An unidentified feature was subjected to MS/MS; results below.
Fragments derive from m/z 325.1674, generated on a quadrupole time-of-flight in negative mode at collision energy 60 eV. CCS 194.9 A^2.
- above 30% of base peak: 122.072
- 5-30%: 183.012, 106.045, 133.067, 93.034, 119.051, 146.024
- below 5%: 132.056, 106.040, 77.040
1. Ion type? [M-H]-
2. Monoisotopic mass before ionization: 326.1743
3. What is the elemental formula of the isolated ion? C18H21N4O2-
4. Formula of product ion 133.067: C9H9O-
5. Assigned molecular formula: C18H22N4O2
6. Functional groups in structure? amide; secondary amine; benzene ring; pyrazole
7. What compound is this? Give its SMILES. CCn1nc(NC(=O)C2NCCOc3ccccc32)cc1C1CC1
